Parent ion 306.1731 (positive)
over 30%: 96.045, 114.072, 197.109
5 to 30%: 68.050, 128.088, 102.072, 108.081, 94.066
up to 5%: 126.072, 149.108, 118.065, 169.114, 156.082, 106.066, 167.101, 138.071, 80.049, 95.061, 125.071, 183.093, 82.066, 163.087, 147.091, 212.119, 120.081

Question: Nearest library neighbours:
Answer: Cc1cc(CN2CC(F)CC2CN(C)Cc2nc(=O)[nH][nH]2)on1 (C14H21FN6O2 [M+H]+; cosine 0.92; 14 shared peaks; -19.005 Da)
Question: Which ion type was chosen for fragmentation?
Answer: [M+H]+
Question: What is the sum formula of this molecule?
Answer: C15H20FN5O
Question: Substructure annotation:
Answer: secondary amine; tertiary amine; pyrrolidine; pyrimidine
Question: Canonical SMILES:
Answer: Cc1cc(CN2CC(F)CC2CNCc2cncnc2)on1
Question: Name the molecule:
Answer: {[(2S,4S)-4-fluoro-1-[(3-methyl-1,2-oxazol-5-yl)methyl]pyrrolidin-2-yl]methyl}[(pyrimidin-5-yl)methyl]amine
Question: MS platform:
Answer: Bruker timsTOF Pro 2
Question: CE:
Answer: 40 eV
Question: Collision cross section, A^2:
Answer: 169.0
